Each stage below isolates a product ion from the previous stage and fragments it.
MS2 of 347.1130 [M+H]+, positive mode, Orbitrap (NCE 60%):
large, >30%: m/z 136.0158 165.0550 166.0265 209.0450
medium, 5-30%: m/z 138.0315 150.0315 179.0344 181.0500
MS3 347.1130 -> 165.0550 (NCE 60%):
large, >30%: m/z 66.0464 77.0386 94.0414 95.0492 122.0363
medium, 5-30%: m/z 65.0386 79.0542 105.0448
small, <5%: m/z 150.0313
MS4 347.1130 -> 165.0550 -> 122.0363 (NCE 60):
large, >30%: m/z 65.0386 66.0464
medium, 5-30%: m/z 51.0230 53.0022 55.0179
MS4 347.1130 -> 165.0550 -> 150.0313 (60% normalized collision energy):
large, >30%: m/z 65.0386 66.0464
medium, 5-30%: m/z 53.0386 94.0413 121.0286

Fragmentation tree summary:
C18H19O7+ -(C9H10O4)-> C9H9O3+ -(C2H3O)-> C7H6O2+
C18H19O7+ -(C9H10O4)-> C9H9O3+ -(CH3)-> C8H6O3+
Q: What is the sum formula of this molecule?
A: C18H18O7
Q: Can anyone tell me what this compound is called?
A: Monomethylsulochrin
Q: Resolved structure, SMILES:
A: c1c(O)cc(OC)c(C(=O)c2c(O)cc(C)cc2OC)c1C(=O)OC
